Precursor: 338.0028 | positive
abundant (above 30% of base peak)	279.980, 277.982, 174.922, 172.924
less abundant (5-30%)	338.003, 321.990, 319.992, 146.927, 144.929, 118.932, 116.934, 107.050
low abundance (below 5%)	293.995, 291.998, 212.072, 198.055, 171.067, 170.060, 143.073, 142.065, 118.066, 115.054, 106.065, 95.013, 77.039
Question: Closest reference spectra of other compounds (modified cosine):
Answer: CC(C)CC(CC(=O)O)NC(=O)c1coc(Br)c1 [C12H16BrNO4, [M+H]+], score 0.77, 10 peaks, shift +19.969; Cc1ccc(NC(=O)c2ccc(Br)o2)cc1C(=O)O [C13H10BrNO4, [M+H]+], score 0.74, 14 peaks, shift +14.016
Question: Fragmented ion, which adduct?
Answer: [M+H]+
Question: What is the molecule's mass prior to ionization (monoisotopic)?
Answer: 336.9950
Question: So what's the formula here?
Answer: C14H12BrNO4
Question: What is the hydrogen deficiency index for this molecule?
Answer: 9
Question: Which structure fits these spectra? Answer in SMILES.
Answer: c1cc(NC(=O)c2coc(Br)c2)ccc1CCC(=O)O
Question: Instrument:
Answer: Bruker timsTOF Pro 2
Question: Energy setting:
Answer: 20/40/60 eV combined
Question: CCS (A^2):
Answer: 172.2
